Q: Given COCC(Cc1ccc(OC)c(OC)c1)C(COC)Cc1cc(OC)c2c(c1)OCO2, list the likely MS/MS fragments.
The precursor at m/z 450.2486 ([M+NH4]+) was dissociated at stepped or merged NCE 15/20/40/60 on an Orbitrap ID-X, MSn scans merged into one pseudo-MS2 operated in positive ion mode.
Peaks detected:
91.0542 4
103.0542 7
107.0491 6
121.0648 4
131.0491 5
133.0648 4
146.0726 9
151.0753 51
163.0753 17
165.0546 23
165.0909 5
175.0754 5
177.0910 27
339.1585 7
369.1690 100
401.1960 6
